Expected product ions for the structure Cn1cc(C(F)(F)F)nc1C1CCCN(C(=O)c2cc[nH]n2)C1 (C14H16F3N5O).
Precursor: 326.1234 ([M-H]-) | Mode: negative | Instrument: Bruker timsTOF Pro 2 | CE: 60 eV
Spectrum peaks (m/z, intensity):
above 30% of base peak: 187.048 [C8H6F3N2-] 161.033 [C6H4F3N2-] 67.031
5-30%: 201.063 [C9H8F3N2-] 163.055 163.049 [C6H6F3N2-] 162.042 148.025 110.036 [C4H4N3O-] 88.001
below 5%: 188.062 188.018 110.040 109.020 [C5H2FN2-]
